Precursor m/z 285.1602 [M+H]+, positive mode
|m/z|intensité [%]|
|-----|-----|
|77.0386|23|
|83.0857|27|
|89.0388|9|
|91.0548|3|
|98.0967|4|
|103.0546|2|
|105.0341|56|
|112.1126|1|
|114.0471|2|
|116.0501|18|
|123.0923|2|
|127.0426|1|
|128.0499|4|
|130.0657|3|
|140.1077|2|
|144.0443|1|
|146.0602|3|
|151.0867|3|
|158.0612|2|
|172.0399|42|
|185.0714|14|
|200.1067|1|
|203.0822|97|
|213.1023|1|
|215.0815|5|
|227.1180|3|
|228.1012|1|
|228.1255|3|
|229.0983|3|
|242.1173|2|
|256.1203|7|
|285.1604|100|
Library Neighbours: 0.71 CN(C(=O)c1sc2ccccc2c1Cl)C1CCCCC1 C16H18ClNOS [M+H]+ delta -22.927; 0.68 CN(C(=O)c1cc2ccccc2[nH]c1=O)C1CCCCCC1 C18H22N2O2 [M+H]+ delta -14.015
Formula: C17H20N2O2
Fragments: 256.1203 C15H16N2O2+; 203.0822 C11H11N2O2+; 185.0714 C11H9N2O+; 172.0399 C10H6NO2+; 116.0501 C8H6N+; 105.0341 C7H5O+; 83.0857 C6H11+; 77.0386 C6H5+
Smiles: CC(N(C)C(=O)c1cc(-c2ccccc2)on1)C1(C)CC1
Instrument: Bruker timsTOF Pro 2
Collision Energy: stepped 20/40/60 eV
Ccs: 169.5
